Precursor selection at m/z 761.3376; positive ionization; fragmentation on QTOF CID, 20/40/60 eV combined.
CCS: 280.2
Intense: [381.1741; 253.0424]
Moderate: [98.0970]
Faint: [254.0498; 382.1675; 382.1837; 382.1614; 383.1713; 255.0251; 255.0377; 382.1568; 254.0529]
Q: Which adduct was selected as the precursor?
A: [2M+H]+
Q: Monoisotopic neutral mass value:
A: 380.1671
Q: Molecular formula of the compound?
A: C21H24N4OS
Q: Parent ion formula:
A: C42H49N8O2S2+
Q: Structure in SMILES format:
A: CN1CCC(N(C)C(=O)c2cn(-c3ccccc3)nc2-c2cccs2)CC1
